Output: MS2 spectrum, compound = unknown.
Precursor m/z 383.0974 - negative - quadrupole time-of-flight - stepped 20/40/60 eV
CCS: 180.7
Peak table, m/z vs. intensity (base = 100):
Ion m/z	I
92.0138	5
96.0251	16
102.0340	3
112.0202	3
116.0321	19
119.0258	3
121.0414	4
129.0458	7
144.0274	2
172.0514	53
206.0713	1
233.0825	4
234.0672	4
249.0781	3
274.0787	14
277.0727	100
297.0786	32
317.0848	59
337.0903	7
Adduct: [M+HCOO]-
Neutral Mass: 338.0991
Fragments: 317.0848 C15H11F2N4O2-, 297.0786 C15H10FN4O2-, 277.0727 C15H9N4O2-, 172.0514 C9H6N3O-, 116.0321 C5H4F2N-
Formula: C15H13F3N4O2
Groups: amide; benzene ring; pyrrolidine; trifluoromethyl
Smiles: NC(=O)C1CN(C(=O)c2cnc3ccccc3n2)CC1C(F)(F)F
